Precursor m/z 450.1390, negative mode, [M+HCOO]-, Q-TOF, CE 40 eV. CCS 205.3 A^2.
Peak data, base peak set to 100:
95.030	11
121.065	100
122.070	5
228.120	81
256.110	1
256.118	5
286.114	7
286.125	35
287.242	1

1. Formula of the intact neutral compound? C21H24FNO4S
2. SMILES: Cc1cccc(OCC(=O)N(Cc2ccc(F)cc2)C2CCS(=O)(=O)C2)c1C
